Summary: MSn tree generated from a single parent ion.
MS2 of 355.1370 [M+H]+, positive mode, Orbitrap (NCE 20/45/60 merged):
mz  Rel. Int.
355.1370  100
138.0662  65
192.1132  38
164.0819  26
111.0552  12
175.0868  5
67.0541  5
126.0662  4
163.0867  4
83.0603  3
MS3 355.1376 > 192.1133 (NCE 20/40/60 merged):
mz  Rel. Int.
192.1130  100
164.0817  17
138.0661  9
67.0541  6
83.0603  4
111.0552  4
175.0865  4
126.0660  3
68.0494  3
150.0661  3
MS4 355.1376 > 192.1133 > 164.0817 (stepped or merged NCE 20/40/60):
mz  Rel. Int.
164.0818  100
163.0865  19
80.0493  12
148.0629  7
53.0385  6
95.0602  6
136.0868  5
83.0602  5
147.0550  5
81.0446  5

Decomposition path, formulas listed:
C16H18F3N4O2+ -(C6H4F3NO)-> C10H14N3O+ -(C2H4)-> C8H10N3O+
1. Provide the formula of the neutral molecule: C16H17F3N4O2
2. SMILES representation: c1ccc(C(F)(F)F)nc1OCC1CCN(c2nccn(C)c2=O)C1
